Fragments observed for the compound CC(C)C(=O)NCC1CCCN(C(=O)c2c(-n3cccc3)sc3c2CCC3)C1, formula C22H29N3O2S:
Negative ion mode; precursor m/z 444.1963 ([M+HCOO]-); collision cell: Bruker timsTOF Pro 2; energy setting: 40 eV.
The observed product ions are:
110.023; 43
156.042; 45
175.991; 42
188.048; 351
188.055; 782
236.130; 43
279.084; 150
331.150; 1000
348.167; 42
398.194; 879
